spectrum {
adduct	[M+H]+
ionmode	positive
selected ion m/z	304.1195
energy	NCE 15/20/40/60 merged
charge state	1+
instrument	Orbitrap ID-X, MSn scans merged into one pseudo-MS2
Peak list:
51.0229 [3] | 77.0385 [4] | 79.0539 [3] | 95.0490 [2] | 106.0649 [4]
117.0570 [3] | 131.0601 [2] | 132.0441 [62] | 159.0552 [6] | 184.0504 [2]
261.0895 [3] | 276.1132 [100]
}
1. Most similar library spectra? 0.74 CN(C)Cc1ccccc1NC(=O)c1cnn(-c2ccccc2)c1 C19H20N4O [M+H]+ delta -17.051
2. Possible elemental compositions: C17H13N5O (+0.7 ppm), C11H20F3NO3S (+2.1 ppm), C7H19F2N7S2 (+3.6 ppm); 18 CHNOPSFCl formulas within 5 ppm
3. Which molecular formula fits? C17H13N5O
4. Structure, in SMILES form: Cc1ccc(-n2nnnc2-c2c[nH]c3ccccc3c2=O)cc1
